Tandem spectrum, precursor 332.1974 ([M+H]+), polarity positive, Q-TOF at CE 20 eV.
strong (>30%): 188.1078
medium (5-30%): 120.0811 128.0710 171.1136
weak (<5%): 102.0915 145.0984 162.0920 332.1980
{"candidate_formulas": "C18H25N3O3 (+1.6 ppm), C15H26FN3O4 (-1.8 ppm), C12H26N7O2P (+4.7 ppm), C13H25F4N3O2 (+5.5 ppm), C15H29N3O3S (-8.6 ppm); 23 CHNOPSFCl formulas within 10 ppm", "formula": "C18H25N3O3", "groups": "amide; urea; benzene ring; morpholine", "smiles": "O=C(Nc1ccc(C(C)NC(=O)N2CCOCC2C)cc1)C1CC1"}
